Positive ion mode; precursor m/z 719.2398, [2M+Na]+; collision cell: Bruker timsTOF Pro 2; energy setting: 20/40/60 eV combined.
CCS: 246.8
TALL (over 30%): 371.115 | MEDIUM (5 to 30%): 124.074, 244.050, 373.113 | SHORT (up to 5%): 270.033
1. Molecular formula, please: C16H20N4O3S
2. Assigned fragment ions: 371.115 C16H20N4NaO3S+; 124.074 C5H11NNaO+
3. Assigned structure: COc1cccc(Cc2nnc(NC(=O)NCC3CCCO3)s2)c1
